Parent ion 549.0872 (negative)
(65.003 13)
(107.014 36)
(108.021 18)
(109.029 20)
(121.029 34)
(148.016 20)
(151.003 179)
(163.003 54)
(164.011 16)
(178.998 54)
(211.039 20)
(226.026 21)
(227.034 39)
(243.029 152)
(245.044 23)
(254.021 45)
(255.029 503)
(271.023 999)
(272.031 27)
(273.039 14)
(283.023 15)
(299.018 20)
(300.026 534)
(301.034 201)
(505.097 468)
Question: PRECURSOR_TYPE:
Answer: [M-H]-
Question: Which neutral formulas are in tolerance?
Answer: C22H28Cl2N2O8S (+0.2 ppm), C24H21F3N4O4S2 (-2.1 ppm), C21H23Cl2F3N6O2S (+2.3 ppm), C24H22O15 (-2.5 ppm), C23H22F4O9S (+4.4 ppm); 400 CHNOPSFCl formulas within 5 ppm
Question: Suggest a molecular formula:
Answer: C24H22O15
Question: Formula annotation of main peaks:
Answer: 300.026 C15H8O7-, 271.023 C14H7O6-, 255.029 C14H7O5-
Question: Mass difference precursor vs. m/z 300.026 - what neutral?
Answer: C9H13O8
Question: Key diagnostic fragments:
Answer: 151.003 = flavonoid A-ring RDA ion (1,3A-)
Question: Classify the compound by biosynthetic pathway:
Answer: Shikimates and Phenylpropanoids > Flavonoids > Flavonols
Question: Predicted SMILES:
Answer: c1(O)ccc(-c2oc3cc(O)cc(O)c3c(=O)c2OC2OC(COC(=O)CC(=O)O)C(O)C(O)C2O)cc1O
Question: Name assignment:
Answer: Quercetin 3-O-malonylglucoside
Question: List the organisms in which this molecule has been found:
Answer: Morus alba
Question: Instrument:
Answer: Orbitrap ID-X, MSn scans merged into one pseudo-MS2
Question: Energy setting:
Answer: stepped or merged NCE 15/20/40/60
